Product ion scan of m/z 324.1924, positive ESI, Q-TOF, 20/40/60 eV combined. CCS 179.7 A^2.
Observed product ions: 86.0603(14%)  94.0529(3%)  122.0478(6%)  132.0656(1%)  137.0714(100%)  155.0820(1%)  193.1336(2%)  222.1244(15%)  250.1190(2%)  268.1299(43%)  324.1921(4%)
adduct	[M+H]+
neutral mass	323.1845
neutral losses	C4H8 (butene) to 268.1299
formula	C16H25N3O4
smiles	CC(C)c1cc(C(=O)N2CCOCC2C(=O)O)nn1C(C)(C)C
